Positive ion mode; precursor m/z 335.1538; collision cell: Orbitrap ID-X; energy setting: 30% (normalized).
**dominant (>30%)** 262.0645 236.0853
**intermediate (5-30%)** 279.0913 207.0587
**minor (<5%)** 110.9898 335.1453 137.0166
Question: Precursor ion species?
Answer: [M+H]+
Question: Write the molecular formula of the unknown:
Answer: C16H22N4O2S
Question: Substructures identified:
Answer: urea; piperidine; thiophene
Question: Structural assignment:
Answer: CC(C)(C)NC(=O)N1CCCC(c2nnc(-c3ccsc3)o2)C1
